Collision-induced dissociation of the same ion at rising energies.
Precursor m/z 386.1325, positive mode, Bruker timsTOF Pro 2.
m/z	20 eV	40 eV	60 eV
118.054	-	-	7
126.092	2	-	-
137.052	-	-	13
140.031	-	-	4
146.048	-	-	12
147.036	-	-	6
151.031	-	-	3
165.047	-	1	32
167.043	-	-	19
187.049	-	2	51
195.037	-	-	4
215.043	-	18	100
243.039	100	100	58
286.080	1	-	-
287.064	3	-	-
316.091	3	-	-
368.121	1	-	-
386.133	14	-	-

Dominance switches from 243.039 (C10H6F3N2O2+) to 215.043 (C9H6F3N2O+) across the collision energy range.
- What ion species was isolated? [M+H]+
- Neutral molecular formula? C17H18F3N3O4
- Output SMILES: c12cc(C(=O)N3CCOC(C4(O)CC4)C3)ccc1n(CC(F)(F)F)c(=O)[nH]2
